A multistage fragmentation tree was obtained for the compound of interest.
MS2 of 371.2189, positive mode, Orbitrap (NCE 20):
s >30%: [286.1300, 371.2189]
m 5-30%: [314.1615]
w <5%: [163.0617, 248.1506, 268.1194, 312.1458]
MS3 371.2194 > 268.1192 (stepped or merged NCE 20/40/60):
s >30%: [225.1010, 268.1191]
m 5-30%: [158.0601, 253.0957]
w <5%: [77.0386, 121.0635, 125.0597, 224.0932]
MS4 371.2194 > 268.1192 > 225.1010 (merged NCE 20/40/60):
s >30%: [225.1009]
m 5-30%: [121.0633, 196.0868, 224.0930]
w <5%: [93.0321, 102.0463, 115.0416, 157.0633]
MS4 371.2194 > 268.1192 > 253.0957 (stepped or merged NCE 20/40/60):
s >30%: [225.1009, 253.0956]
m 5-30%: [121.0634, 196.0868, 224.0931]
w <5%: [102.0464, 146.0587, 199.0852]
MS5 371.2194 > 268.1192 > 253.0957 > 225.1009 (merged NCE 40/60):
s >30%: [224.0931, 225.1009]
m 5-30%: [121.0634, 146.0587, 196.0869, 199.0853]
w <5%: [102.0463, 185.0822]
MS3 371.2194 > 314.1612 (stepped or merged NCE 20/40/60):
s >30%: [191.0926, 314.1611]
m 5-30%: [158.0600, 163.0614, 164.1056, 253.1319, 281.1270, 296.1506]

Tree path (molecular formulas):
C19H27N6O2+ -(C5H13NO)-> C14H14N5O+ -(C2H3O)-> C12H11N5+
C19H27N6O2+ -(C5H13NO)-> C14H14N5O+ -(CH3)-> C13H11N5O+ -(CO)-> C12H11N5+
C19H27N6O2+ -(C3H7N)-> C16H20N5O2+
Question: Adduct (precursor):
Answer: [M+H]+
Question: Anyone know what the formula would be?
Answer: C19H26N6O2
Question: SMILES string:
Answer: COc1ccc(NC(=O)c2cnc(N3CCN(C(C)C)CC3)nc2N)cc1
